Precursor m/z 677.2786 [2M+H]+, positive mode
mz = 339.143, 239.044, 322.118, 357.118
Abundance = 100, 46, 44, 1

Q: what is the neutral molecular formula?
C16H17F3N4O
Instrument:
Bruker timsTOF Pro 2
Energy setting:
stepped 20/40/60 eV
CCS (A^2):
246.8
